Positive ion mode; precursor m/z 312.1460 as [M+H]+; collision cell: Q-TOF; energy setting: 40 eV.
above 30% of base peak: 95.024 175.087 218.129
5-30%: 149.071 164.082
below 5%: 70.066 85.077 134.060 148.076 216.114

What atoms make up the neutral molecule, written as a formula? C16H17N5O2
SMILES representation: Cc1ccc2oc(N3CCN(C(=O)c4cn[nH]c4)CC3)nc2c1
